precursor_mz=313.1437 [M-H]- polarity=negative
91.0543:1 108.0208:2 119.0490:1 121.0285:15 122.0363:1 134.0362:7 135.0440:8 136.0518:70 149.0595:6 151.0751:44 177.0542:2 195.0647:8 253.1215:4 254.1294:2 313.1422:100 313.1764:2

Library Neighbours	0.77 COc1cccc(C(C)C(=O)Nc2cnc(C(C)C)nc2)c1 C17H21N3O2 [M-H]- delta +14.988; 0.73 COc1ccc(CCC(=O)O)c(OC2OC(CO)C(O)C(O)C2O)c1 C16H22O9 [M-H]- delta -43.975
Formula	C19H22O4
Precursor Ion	C19H21O4-
Fragments	195.0647 C10H11O4-; 151.0751 C9H11O2-; 136.0518 C8H8O2-; 135.0440 C8H7O2-; 121.0285 C7H5O2-
Name	3-(4-Methoxy-3-(3-phenylpropoxy)phenyl)propanoic acid
Smiles	COc1ccc(CCC(=O)O)cc1OCCCc1ccccc1
Instrument	Orbitrap ID-X
Collision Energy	merged NCE 20/30/60
